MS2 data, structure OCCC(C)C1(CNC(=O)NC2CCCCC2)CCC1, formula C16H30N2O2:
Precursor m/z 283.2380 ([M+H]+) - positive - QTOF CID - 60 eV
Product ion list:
```text
65.0391[4]
67.0543[22]
77.0385[19]
79.0544[77]
81.0701[100]
83.0857[6]
91.0551[4]
93.0705[8]
95.0862[23]
```
CCS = 172.8
